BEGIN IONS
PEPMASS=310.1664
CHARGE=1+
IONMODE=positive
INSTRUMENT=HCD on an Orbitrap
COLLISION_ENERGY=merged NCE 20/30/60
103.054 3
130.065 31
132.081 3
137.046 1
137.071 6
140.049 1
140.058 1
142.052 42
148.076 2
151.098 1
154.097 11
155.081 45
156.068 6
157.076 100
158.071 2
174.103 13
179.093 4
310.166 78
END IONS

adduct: [M+H]+
formula: C17H19N5O
name: 3-isopropyl-N'-[(2-methyl-1H-indol-3-yl)methylene]-1H-pyrazole-5-carbohydrazide
smiles: Cc1[nH]c2ccccc2c1C=NNC(=O)c1cc(C(C)C)[nH]n1
